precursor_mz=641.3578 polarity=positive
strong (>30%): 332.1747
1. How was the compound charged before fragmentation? [2M+Na]+
2. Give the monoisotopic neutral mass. 309.1841
3. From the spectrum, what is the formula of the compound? C19H23N3O
4. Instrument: Bruker timsTOF Pro 2
5. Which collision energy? 60 eV
6. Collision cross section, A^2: 264.9
